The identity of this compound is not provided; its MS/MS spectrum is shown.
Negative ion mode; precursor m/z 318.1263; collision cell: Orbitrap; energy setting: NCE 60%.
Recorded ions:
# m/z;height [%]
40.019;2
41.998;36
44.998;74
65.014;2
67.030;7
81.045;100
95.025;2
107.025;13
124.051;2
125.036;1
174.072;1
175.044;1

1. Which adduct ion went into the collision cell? [M+HCOO]-
2. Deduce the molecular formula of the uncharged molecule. C15H16FN3O
3. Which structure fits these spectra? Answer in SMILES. O=C(Cc1ccn[nH]1)NC1CC1(C)c1ccc(F)cc1
4. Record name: N-[2-(4-fluorophenyl)-2-methylcyclopropyl]-2-(1H-pyrazol-5-yl)acetamide
